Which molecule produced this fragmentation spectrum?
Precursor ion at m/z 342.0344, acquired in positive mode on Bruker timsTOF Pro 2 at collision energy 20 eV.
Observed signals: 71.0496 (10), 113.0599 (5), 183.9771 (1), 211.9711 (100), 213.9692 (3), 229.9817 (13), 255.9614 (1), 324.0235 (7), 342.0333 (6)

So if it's [M+H]+, the molecule itself is 342.0344 - 1.0073 = 341.0271 Da.
The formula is C14H16BrNO4 (+2.5 ppm, RDBE 7).
Here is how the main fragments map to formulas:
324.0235 C14H15BrNO3+, loss of water (H2O)
229.9817 C8H9BrNO2+, loss of C6H8O2
211.9711 C8H7BrNO+, loss of C6H10O3
113.0599 C6H9O2+, loss of C8H8BrNO2
71.0496 C4H7O+, loss of C10H10BrNO3
The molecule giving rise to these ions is C1COC(CC(=O)Nc2cc(C(=O)O)c(Br)cc2C)C1 (C14H16BrNO4).
